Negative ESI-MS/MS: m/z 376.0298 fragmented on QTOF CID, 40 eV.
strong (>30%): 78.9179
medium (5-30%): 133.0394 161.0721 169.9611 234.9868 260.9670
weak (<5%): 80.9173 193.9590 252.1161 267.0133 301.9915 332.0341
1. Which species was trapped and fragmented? [M-H]-
2. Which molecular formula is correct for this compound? C16H16BrN3O3
3. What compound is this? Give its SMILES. c1(C(=O)N(CC(=O)O)C2CC2)cnn(-c2ccc(Br)cc2)c1C
